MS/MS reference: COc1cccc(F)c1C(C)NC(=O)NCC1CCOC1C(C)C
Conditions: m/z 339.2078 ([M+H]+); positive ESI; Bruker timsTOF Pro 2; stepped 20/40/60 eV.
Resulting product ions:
'153.0714' '100' C9H10FO+
'144.1388' '53' C8H18NO+
'103.0544' '32' C8H7+
'109.1016' '26' C8H13+
'187.1446' '21' C9H19N2O2+
'339.2077' '13' C18H28FN2O3+
'138.0476' '12' C8H7FO+
'77.0388' '12' C6H5+
'127.1122' '10' C8H15O+
'170.1178' '6' C9H16NO2+
'67.0544' '6' C5H7+
'83.0857' '6' C6H11+
'81.0701' '5' C6H9+
'123.0608' '5' C8H8F+
'133.0655' '3'
'109.0451' '2' C7H6F+
Ion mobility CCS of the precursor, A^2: 179.6
